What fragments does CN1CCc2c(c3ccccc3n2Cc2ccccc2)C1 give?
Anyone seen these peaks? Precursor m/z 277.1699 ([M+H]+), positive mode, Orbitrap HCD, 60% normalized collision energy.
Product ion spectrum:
BEGIN PEAKS
> [44.0493, 15] C2H6N+
> [91.0538, 100] C7H7+
END PEAKS
